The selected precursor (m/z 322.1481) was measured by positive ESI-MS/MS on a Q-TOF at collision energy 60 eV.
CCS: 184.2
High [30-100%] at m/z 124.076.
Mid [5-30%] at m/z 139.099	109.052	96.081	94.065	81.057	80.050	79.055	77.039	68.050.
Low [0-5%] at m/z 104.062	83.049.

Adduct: [M+H]+
Neutral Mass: 321.1399
Formula: C17H23NO3S
Precursor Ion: C17H24NO3S+
Fragments: 139.099 C8H13NO+, 124.076 C7H10NO+, 109.052 C6H7NO+, 96.081 C6H10N+, 94.065 C6H8N+, 81.057 C5H7N+, 80.050 C5H6N+, 79.055 C6H7+
Smiles: CC(C)c1ccc(S(=O)(=O)Cc2ncc(C(C)(C)C)o2)cc1
